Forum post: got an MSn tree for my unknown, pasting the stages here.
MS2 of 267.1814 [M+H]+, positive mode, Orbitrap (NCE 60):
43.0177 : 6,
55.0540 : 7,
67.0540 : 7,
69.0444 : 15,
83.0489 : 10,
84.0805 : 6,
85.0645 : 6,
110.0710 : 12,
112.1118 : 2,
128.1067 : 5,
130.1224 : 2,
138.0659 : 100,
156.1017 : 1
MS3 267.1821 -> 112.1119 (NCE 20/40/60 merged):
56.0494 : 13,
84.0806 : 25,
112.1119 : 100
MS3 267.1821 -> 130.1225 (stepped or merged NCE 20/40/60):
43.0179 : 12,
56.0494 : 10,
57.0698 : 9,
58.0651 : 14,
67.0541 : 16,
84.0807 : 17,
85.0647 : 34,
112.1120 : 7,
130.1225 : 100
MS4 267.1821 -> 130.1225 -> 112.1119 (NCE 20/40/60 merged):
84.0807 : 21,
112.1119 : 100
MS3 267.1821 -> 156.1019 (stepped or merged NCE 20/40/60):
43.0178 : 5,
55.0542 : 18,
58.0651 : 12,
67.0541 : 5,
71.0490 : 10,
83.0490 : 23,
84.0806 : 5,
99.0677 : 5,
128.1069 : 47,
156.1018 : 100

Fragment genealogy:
C13H23N4O2+ -(C6H9N3O2)-> C7H14N+
C13H23N4O2+ -(C6H7N3O)-> C7H16NO+ -(H2O)-> C7H14N+
C13H23N4O2+ -(C5H9N3)-> C8H14NO2+
What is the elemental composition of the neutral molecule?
C13H22N4O2
2D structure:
CCN(CC1CCCO1)C(=O)Nc1cc(C)nn1C
